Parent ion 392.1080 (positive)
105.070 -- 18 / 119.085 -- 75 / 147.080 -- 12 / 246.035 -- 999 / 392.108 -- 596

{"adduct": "[M+H]+", "neutral_mass": "391.1009", "formula": "C20H22ClNO3S", "smiles": "Cc1ccccc1CCC(=O)N1CCC(S(=O)(=O)c2ccc(Cl)cc2)C1", "instrument": "Orbitrap ID-X", "collision_energy": "NCE 20"}
